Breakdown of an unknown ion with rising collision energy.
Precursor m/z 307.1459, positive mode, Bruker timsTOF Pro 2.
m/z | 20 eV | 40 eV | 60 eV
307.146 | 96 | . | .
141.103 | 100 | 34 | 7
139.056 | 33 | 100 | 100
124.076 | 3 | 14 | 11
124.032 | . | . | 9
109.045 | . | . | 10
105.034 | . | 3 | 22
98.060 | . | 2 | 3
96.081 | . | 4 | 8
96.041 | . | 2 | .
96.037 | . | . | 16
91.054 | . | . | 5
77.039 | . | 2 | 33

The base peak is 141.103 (C7H13N2O+) when the collision energy is low and 139.056 (C8H8FO+) when it is high.
ADDUCT: [M+H]+
FRAGMENTS: 141.103 C7H13N2O+, 139.056 C8H8FO+, 124.076 C7H10NO+, 109.045 C7H6F+, 105.034 C7H5O+, 96.037 C6H5F+, 77.039 C6H5+
FORMULA: C16H19FN2O3
SMILES: O=C(Cc1ccc(OC)c(F)c1)N1CCCC2C(=O)NCC21
